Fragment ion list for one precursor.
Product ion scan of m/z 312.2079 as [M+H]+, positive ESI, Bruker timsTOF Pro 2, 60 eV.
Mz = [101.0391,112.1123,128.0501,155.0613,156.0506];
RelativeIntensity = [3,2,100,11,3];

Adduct [M+H]+ -> M = 312.2079 - 1.0073 = 311.2006 Da
There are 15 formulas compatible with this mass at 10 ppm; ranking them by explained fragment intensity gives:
C19H25N3O +2.8 ppm, 97%
C9H23F2N9O +4.1 ppm, 11%
C12H22FN9 +7.7 ppm, 4%
C14H25F4N3 +7.0 ppm, 2%
Scoring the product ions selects C19H25N3O (mass error +2.8 ppm, RDBE 9).
Consistent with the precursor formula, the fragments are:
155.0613 C10H7N2+, loss of C9H19NO
128.0501 C9H6N+, loss of C10H20N2O
Cleavage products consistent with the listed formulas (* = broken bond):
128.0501 *c1nccc2ccccc12
It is N-[3-(4-methylpiperidin-1-yl)propyl]isoquinoline-1-carboxamide, C19H25N3O; SMILES string CC1CCN(CCCNC(=O)c2nccc3ccccc23)CC1.
